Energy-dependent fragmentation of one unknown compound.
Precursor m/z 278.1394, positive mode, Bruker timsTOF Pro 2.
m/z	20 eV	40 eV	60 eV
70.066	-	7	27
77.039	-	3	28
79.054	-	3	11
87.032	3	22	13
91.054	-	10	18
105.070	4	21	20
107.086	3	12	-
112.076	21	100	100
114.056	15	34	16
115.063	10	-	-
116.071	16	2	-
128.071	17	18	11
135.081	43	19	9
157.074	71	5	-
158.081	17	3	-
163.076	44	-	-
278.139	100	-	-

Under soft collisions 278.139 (C15H20NO4+) leads; under hard collisions 112.076 (C6H10NO+) leads.
Question: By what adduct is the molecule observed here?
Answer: [M+H]+
Question: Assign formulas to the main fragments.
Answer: 163.076 C10H11O2+; 158.081 C7H12NO3+; 157.074 C7H11NO3+; 135.081 C9H11O+; 128.071 C6H10NO2+; 116.071 C5H10NO2+; 114.056 C5H8NO2+; 112.076 C6H10NO+
Question: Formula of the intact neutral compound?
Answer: C15H19NO4
Question: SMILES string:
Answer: c1ccc(C)c(OCC(=O)N2CCC(C(=O)O)C2)c1C
